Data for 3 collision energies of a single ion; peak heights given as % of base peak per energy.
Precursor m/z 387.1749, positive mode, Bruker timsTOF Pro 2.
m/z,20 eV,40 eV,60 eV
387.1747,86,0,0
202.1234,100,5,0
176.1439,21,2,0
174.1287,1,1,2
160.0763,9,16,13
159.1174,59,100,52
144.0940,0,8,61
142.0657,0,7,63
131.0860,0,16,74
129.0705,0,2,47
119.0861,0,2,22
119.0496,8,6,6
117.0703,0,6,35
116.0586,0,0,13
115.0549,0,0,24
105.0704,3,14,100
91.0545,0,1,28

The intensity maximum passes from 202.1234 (C13H16NO+) at low energy to 105.0704 (C8H9+) at high energy.
ADDUCT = [M+H]+
FRAGMENTS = 202.1234 C13H16NO+; 176.1439 C12H18N+; 160.0763 C10H10NO+; 159.1174 C12H15+; 144.0940 C11H12+; 142.0657 C10H8N+; 131.0860 C10H11+; 129.0705 C10H9+
FORMULA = C21H26N2O3S
SMILES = Cc1ccc(C2CC(C)N(C(=O)NCc3ccccc3S(C)(=O)=O)C2)cc1
